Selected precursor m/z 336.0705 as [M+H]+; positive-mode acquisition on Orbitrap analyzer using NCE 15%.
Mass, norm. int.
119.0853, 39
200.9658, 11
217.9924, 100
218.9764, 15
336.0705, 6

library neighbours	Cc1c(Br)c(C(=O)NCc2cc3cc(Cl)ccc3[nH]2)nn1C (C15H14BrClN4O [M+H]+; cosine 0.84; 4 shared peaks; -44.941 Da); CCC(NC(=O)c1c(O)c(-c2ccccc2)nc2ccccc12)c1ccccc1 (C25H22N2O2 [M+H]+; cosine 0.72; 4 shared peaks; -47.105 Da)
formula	C15H18BrN3O
fragments	217.9924 C6H9BrN3O+, 200.9658 C6H6BrN2O+, 119.0853 C9H11+
smiles	Cc1ccc(C(C)NC(=O)c2nn(C)c(C)c2Br)cc1
